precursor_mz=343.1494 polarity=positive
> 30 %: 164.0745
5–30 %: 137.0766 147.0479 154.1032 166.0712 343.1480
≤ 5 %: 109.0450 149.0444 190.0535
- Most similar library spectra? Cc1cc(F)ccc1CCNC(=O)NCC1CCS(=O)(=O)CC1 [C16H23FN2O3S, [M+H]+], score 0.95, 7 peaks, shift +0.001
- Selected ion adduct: [M+H]+
- what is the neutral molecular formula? C16H23FN2O3S
- Peaks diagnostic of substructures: 109.0450 = fluorobenzyl
- Assigned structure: CC(Cc1ccc(F)cc1)NC(=O)NCC1CCS(=O)(=O)CC1
- Instrument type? Bruker timsTOF Pro 2
- Which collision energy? 20 eV
- Collision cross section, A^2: 174.4
